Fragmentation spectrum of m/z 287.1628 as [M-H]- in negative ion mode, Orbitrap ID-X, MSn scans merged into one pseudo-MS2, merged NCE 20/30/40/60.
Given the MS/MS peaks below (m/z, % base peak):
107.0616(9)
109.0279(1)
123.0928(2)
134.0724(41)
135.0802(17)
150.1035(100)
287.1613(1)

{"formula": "C14H20N6O", "groups": "urea, pyrazole, pyrimidine", "smiles": "Cn1cc(CNC(=O)Nc2cnc(C(C)(C)C)nc2)cn1"}
